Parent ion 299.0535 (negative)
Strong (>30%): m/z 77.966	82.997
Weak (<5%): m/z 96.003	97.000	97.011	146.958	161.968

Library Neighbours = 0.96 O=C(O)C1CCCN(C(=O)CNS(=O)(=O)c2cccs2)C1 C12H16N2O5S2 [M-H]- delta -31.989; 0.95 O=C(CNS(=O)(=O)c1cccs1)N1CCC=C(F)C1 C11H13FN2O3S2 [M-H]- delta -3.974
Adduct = [M-H]-
Candidate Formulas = C12H16N2O3S2 (+1.8 ppm), C17H10F2O3 (+3.3 ppm), C15H7F3N4 (-5.0 ppm), C10H13FN6S2 (-6.5 ppm), C14H14F2O3S (-8.0 ppm); 61 CHNOPSFCl formulas within 10 ppm
Formula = C12H16N2O3S2
Precursor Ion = C12H15N2O3S2-
Fragments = 161.968 C4H4NO2S2-, 146.958 C4H3O2S2-, 82.997 C4H3S-, 77.966 NO2S-
Smiles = Cc1noc(C)c1CC(C)NS(=O)(=O)c1cccs1
Instrument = Bruker timsTOF Pro 2
Collision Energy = 60 eV
Ccs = 162.8
